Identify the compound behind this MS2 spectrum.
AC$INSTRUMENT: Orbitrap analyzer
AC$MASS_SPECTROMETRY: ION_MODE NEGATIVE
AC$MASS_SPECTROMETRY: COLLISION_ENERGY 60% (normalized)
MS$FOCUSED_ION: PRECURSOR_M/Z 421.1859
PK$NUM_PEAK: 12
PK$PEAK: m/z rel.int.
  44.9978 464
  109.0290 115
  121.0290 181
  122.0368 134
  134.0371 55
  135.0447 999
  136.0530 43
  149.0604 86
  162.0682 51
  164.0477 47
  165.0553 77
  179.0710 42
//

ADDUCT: [M+HCOO]-
FORMULA: C21H28O6
SMILES: COc1cc(CCC(O)CC(O)CCc2ccc(O)c(OC)c2)ccc1O
NAME: 1,7-bis(4-hydroxy-3-methoxyphenyl)heptane-3,5-diol
